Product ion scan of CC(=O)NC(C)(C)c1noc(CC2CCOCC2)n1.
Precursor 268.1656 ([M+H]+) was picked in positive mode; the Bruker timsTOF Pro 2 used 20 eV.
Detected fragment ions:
209.1288,1.00 "C11H17N2O2+"; 226.1555,0.53 "C11H20N3O2+"; 268.1657,0.27 "C13H22N3O3+"; 83.0494,0.25 "C5H7O+"; 100.0762,0.13 "C5H10NO+"; 127.0756,0.07; 83.0604,0.05 "C4H7N2+"
Collision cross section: 163.9
